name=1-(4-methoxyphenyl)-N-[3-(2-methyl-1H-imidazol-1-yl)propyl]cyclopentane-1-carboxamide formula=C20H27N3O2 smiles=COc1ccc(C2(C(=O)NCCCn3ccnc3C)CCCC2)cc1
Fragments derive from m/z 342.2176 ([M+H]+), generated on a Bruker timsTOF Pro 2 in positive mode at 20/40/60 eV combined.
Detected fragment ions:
mass/charge	RelativeIntensity %	Annotation
67.054	4	C5H7+
86.060	8	C4H8NO+
91.054	3	C7H7+
95.049	4	C6H7O+
121.065	77	C8H9O+
134.073	2	C7H8N3+
152.108	5	C9H14NO+
175.113	92	C12H15O+
260.165	100	C16H22NO2+
342.218	58	C20H28N3O2+
